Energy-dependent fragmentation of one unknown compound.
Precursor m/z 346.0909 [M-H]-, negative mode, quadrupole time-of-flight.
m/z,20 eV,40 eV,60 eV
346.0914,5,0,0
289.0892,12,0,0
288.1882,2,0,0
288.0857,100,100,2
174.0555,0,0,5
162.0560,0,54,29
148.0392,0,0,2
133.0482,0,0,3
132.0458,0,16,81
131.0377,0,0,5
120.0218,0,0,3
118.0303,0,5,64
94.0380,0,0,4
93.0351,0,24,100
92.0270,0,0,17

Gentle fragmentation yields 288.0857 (C13H13F3NO3-) as the main ion, while stronger fragmentation makes 93.0351 (C6H5O-) the main ion.
Q: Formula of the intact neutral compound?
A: C15H16F3NO5
Q: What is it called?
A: 2-{4-[3-(2,2,2-trifluoroethyl)morpholine-4-carbonyl]phenoxy}acetic acid
Q: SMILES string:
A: O=C(O)COc1ccc(C(=O)N2CCOCC2CC(F)(F)F)cc1
